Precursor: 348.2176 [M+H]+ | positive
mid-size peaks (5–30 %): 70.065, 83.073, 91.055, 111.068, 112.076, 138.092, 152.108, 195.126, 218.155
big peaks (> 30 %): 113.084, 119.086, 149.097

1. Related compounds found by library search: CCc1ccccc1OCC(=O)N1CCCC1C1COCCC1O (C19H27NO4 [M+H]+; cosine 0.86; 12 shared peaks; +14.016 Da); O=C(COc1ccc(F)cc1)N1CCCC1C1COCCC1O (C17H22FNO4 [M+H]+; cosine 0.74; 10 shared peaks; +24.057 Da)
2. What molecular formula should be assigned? C20H29NO4
3. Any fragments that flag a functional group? 70.065 = pyrrolinium (proline/pyrrolidine immonium)
4. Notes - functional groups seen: amide; alcohol; benzene ring; pyrrolidine
5. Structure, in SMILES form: Cc1cc(C)c(OCC(=O)N2CCCC2C2COCCC2O)c(C)c1
6. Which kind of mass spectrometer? Bruker timsTOF Pro 2
7. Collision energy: 40 eV
8. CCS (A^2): 186.4
